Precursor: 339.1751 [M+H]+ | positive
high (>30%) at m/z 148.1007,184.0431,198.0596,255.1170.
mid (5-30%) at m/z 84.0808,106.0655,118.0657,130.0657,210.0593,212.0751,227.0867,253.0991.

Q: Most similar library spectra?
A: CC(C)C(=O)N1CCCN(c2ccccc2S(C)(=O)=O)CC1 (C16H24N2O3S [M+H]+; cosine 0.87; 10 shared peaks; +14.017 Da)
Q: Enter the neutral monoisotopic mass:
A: 338.1664
Q: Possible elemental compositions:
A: C17H24ClFN4 (+1.4 ppm), C17H26N2O3S (+4.2 ppm), C9H23ClN10O2 (-4.7 ppm), C15H28FO5P (+5.9 ppm), C18H19FN6 (+6.8 ppm); 41 CHNOPSFCl formulas within 10 ppm
Q: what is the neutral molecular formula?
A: C17H26N2O3S
Q: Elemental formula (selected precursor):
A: C17H27N2O3S+
Q: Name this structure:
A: 1-[4-(2-methanesulfonylphenyl)-1,4-diazepan-1-yl]-2,2-dimethylpropan-1-one
Q: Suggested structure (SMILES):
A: CC(C)(C)C(=O)N1CCCN(c2ccccc2S(C)(=O)=O)CC1
Q: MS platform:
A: Bruker timsTOF Pro 2
Q: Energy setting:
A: 40 eV
Q: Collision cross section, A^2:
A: 173.6
